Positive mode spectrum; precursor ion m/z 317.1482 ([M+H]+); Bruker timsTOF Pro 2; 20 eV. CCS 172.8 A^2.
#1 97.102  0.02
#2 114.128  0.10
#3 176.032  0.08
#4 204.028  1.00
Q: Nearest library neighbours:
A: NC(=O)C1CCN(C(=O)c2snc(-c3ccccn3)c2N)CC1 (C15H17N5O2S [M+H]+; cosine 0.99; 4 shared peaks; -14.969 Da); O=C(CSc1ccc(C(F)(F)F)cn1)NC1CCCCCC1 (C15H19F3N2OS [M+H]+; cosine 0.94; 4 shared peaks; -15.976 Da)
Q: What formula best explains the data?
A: C15H19F3N2O2
Q: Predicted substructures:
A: amide; pyridine; trifluoromethyl
Q: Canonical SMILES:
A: CC1CCCCC1NC(=O)Cn1cccc(C(F)(F)F)c1=O
